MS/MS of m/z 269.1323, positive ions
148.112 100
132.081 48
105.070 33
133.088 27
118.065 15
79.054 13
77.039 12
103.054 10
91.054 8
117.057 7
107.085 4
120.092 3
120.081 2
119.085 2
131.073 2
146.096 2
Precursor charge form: [M+H]+. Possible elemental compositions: C13H20N2O2S (+1.8 ppm), C8H21ClN6S (+5.0 ppm), C10H18F2N2O4 (+5.8 ppm), C10H19ClF2N4 (-6.0 ppm), C9H20N2O7 (-7.6 ppm); 18 CHNOPSFCl formulas within 10 ppm. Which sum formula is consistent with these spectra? C13H20N2O2S. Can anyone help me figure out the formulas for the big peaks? 148.112 C10H14N+; 132.081 C9H10N+; 105.070 C8H9+. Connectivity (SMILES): c1ccc(C)c(C)c1N1CCN(S(C)(=O)=O)CC1. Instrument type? Bruker timsTOF Pro 2. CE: 60 eV. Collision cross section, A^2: 157.6.
